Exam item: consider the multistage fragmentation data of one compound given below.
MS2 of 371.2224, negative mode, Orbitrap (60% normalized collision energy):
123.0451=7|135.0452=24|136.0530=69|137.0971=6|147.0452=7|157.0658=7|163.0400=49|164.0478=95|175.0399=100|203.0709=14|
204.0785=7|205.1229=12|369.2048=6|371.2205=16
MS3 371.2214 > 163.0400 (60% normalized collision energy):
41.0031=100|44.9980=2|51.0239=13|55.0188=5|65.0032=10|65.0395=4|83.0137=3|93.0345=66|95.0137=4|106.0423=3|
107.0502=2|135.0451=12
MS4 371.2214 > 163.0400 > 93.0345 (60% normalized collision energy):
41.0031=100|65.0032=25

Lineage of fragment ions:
C23H31O4- -(C14H24O)-> C9H7O3- -(C3H2O2)-> C6H5O-
1. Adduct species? [M-H]-
2. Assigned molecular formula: C23H32O4
3. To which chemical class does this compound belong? Organooxygen compounds / Carbonyl compounds
4. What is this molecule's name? LL-Z1272.Episilon
5. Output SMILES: c1(C=O)c(C)cc(O)c(CC=C(C)CCC2(C)C(C)CCC(=O)C2C)c1O
